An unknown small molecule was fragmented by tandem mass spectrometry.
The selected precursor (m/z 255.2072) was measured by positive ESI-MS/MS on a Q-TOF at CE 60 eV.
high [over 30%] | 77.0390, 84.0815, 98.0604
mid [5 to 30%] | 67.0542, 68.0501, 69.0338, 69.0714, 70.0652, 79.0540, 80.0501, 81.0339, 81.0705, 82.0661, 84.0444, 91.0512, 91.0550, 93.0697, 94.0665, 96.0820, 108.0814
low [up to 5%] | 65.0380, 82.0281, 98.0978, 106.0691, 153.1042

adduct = [M+H]+
formula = C14H26N2O2
smiles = CC(C)(C)N1CC(CNCC2(O)CCC2)CC1=O
